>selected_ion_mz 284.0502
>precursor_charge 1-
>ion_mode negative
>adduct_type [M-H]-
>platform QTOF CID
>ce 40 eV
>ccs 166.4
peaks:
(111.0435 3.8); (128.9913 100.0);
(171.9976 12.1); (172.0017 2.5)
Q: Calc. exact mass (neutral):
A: 285.0568
Q: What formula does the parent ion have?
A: C13H12ClFNO3-
Q: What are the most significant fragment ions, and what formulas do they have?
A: 171.9976 C7H4ClFNO-, 128.9913 C6H3ClF-, 111.0435 C6H7O2-
Q: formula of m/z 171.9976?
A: C7H4ClFNO-
Q: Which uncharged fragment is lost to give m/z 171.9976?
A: C6H8O2
Q: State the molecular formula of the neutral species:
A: C13H13ClFNO3
Q: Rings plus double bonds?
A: 7
Q: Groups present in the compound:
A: carboxylic acid, amide, benzene ring, aryl fluoride, aryl chloride
Q: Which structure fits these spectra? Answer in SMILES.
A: O=C(O)CC(NC(=O)c1cc(Cl)ccc1F)C1CC1
Q: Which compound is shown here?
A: 3-[(5-chloro-2-fluorophenyl)formamido]-3-cyclopropylpropanoic acid
